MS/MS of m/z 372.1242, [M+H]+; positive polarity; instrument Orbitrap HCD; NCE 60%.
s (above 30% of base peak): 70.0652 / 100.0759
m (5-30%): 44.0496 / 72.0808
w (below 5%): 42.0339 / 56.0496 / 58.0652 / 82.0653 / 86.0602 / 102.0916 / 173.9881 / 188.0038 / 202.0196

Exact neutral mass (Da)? 371.1167. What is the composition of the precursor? C17H24Cl2N3O2+. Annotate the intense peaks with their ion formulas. 100.0759 C5H10NO+, 72.0808 C4H10N+, 70.0652 C4H8N+, 44.0496 C2H6N+, 42.0339 C2H4N+. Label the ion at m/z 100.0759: C5H10NO+. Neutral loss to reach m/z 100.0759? C12H14Cl2N2O. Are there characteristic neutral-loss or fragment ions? 100.0759 = methylene-morpholinium. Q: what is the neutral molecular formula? C17H23Cl2N3O2. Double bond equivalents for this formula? 7. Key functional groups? amide; tertiary amine; aniline nitrogen; benzene ring; morpholine; aryl chloride. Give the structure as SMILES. CN1CCOC(C(=O)N2CCCN(c3ccc(Cl)c(Cl)c3)CC2)C1.
